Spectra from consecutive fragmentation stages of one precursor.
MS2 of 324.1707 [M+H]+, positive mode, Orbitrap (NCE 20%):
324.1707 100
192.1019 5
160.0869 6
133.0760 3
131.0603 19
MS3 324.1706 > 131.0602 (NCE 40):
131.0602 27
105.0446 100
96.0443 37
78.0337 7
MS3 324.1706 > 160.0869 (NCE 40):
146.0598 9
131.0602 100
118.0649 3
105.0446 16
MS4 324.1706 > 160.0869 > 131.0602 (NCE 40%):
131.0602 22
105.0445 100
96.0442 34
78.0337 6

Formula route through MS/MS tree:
C19H22N3O2+ -(C11H15NO2)-> C8H7N2+
C19H22N3O2+ -(C10H12O2)-> C9H10N3+ -(CH3N)-> C8H7N2+
Question: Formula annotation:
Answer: C19H21N3O2
Question: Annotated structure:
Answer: COc1cc2c(cc1OC)CN(Cc1cn3ccccc3n1)CC2
